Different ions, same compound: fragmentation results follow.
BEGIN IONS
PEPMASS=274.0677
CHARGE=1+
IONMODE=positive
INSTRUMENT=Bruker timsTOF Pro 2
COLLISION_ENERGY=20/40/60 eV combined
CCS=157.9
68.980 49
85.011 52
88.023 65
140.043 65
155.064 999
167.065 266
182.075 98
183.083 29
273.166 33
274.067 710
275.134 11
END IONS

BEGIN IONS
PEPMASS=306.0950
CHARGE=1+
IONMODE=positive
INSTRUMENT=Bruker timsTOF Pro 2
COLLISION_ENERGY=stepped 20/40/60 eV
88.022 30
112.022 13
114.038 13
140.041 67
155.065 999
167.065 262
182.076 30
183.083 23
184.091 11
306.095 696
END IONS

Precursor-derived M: 305.0866 from 274.0677 as [M+H-CH3OH]+; 305.0877 from 306.0950 as [M+H]+.
Formula	C11H19N3O3S2
Fragments	from the [M+H-CH3OH]+ precursor, 182.075 C8H12N3S+, 167.065 C8H11N2S+, 155.064 C7H11N2S+, 88.023 C3H6NS+
Smiles	C1c2sc(N(C)C)nc2CCN1S(=O)(=O)CCOC
